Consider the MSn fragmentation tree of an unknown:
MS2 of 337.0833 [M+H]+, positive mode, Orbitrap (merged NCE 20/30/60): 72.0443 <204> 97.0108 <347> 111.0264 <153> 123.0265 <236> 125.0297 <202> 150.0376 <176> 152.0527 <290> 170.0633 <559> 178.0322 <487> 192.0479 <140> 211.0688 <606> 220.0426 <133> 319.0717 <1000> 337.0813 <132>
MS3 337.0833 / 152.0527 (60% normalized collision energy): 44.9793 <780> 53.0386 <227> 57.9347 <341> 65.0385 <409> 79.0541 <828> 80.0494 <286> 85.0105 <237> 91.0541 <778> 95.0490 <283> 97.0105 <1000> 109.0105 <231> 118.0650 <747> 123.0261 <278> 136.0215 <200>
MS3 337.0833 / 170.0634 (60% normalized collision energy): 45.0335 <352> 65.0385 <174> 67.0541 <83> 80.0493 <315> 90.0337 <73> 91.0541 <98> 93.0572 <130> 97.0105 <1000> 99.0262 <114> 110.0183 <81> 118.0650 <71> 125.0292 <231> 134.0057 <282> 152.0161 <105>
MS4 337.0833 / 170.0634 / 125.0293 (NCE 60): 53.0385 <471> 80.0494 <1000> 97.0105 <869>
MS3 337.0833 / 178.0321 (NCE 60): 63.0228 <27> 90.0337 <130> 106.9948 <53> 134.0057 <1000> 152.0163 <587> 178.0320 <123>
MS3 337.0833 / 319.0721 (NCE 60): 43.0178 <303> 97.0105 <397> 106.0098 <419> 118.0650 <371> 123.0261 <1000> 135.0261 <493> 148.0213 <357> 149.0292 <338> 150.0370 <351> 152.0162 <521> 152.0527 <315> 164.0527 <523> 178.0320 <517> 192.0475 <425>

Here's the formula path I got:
C13H16F3N2O3S+, minus C5H6F3NO3 gives C8H10NS+
C13H16F3N2O3S+, minus C5H4F3NO2 gives C8H12NOS+, minus C2H5O gives C6H7NS+
C13H16F3N2O3S+, minus C4H8F3NO2 gives C9H8NOS+
C13H16F3N2O3S+, minus H2O gives C13H14F3N2O2S+
1. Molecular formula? C13H15F3N2O3S
2. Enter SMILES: C1(c2cccs2)CN(C(=O)CC(=O)NCC(F)(F)F)CCO1
3. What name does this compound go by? 3-oxo-3-[2-(thiophen-2-yl)morpholin-4-yl]-N-(2,2,2-trifluoroethyl)propanamide
